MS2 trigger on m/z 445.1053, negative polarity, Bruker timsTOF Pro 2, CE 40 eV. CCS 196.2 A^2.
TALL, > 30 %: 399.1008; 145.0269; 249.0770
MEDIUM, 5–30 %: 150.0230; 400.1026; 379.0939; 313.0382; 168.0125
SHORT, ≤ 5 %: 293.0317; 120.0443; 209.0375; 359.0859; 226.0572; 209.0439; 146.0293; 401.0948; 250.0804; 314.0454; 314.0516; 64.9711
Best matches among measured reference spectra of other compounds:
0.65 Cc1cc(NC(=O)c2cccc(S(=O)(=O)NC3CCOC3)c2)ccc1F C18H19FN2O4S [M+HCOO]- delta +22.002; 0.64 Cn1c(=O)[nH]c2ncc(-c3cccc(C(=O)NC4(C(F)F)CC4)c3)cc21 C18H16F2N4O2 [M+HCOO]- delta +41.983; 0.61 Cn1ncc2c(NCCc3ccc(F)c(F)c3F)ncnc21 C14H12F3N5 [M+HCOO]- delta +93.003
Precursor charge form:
[M+HCOO]-
What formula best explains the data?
C18H19F3N2O3S
Molecular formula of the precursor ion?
C19H20F3N2O5S-
Annotate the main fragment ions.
399.1008 C18H18F3N2O3S-, 379.0939 C18H17F2N2O3S-, 168.0125 C7H6NO2S-, 150.0230 C4H8NO3S-, 145.0269 C7H4F3-
From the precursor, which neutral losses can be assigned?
CH2O2 (formic acid from the adduct) to 399.1008
Unsaturation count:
9
Candidate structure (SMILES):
FC(F)(F)c1ccc(CNc2cccc(S(=O)(=O)N3CCOCC3)c2)cc1
